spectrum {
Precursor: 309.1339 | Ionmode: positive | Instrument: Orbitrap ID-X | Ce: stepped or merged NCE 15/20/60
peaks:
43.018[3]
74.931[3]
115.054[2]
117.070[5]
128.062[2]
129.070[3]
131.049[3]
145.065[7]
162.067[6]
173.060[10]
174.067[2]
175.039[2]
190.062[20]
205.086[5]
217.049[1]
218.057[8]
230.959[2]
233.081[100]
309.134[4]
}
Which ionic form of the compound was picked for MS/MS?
[M+H]+
What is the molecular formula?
C16H20O6
Predicted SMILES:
Cc1c(CCOCCOC)c(=O)oc2cc(O)c(OC)cc12
